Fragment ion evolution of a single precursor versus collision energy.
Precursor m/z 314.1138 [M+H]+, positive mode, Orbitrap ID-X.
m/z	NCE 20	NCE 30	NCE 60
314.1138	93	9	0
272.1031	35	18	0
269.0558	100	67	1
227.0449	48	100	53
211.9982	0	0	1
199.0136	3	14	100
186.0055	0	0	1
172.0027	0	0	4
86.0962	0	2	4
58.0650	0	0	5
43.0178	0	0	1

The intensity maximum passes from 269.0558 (C12H11F2N2OS+) at low energy to 199.0136 (C8H5F2N2S+) at high energy.
Formula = C14H17F2N3OS
Smiles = CC(=O)N(CCCN(C)C)c1nc2c(F)cc(F)cc2s1
